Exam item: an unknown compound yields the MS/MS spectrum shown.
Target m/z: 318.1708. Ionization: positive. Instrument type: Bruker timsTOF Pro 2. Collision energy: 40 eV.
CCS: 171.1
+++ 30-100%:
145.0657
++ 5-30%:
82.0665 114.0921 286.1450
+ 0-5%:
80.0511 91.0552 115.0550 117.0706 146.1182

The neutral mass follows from [M+H]+ as 318.1708 - 1.0073 = 317.1635 Da.
Exam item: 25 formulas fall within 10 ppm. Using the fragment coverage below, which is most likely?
C9H25FN5O4P +2.2 ppm, 91%
C18H23NO4 +2.6 ppm, 91%
C8H21F2N7O4 +3.8 ppm, 89%
Rather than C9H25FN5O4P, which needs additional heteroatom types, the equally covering C18H23NO4 is selected (+2.6 ppm, RDBE 8).
Major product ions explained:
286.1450 C17H20NO3+, loss of methanol (CH4O)
146.1182 C7H16NO2+, loss of C11H8O2
145.0657 C10H9O+, loss of C8H15NO3
115.0550 C9H7+, loss of C9H17NO4
114.0921 C6H12NO+, loss of C12H12O3
82.0665 C5H8N+, loss of C13H16O4
Q: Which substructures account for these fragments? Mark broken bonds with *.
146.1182 *N1CC(OC)CC1COC
145.0657 *Cc1c(C)oc2ccccc12
With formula C18H23NO4, the structure that explains the spectrum is COCC1CC(OC)CN1C(=O)Cc1c(C)oc2ccccc12.
